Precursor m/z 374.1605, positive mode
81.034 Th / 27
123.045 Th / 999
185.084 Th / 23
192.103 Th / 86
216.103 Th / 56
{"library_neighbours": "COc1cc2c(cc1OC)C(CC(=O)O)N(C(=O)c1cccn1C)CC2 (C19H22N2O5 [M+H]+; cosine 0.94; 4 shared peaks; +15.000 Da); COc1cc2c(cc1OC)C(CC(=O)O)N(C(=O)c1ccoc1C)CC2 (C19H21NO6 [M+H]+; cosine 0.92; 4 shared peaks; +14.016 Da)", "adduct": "[M+H]+", "neutral_mass": "373.1525", "candidate_formulas": "C20H23NO6 (+1.8 ppm), C10H21F2N7O6 (+2.9 ppm), C16H27F4NS2 (+3.0 ppm), C16H24F5NOS (+9.0 ppm); 75 CHNOPSFCl formulas within 10 ppm", "formula": "C20H23NO6", "fragments": "216.103 C13H14NO2+; 192.103 C11H14NO2+; 123.045 C7H7O2+", "smiles": "COc1cc2c(cc1OC)C(CC(=O)O)N(C(=O)c1cc(C)oc1C)CC2", "instrument": "Bruker timsTOF Pro 2", "collision_energy": "40 eV", "ccs": "192.4"}
